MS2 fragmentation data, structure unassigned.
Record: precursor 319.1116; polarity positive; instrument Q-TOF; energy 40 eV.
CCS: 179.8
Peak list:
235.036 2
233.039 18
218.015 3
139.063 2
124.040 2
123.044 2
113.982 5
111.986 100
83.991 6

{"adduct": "[M+H]+", "precursor_ion": "C16H19N2O3S+", "fragments": "233.039 C11H9N2O2S+; 218.015 C10H6N2O2S+; 111.986 C4H2NOS+; 83.991 C3H2NS+", "formula": "C16H18N2O3S", "rdbe": "9", "smiles": "COc1ccc(NC(=O)c2cscn2)cc1OC1CCCC1"}
